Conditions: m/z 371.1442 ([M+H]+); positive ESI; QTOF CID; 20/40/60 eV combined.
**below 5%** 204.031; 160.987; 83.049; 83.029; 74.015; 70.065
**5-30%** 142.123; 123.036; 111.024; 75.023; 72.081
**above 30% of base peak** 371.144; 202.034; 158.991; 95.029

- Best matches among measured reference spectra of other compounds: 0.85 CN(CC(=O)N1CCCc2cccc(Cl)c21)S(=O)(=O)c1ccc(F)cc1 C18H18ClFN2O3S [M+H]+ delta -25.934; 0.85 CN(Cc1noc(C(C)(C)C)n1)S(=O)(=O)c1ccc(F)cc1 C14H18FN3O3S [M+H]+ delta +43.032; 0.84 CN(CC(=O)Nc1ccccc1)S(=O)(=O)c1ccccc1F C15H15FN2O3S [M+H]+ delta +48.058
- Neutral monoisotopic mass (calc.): 370.1363
- Elemental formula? C17H23FN2O4S
- Substructure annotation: amide, sulfonamide, benzene ring, aryl fluoride
- Compound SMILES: CC(NS(=O)(=O)c1ccccc1F)C(=O)N(CC1CCOC1)C1CC1
